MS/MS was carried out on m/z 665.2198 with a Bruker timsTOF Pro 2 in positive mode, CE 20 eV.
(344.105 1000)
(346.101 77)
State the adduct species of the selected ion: [2M+Na]+. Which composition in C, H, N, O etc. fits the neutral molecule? C15H19N3O3S.
